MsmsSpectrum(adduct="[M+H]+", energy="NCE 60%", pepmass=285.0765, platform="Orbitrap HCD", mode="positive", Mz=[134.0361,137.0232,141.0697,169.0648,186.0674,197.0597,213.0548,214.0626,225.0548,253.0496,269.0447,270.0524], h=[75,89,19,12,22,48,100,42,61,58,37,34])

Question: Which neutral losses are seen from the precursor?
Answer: CH3 (a methyl radical) to 270.0524; CH4O (methanol) to 253.0496
Question: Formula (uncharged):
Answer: C16H12O5
Question: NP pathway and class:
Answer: Shikimates and Phenylpropanoids / Isoflavonoids
Question: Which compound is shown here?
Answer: 3'-Methoxydaidzein
Question: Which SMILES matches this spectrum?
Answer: COc1cc(-c2coc3cc(O)ccc3c2=O)ccc1O
Question: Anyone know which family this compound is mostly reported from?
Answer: Fabaceae
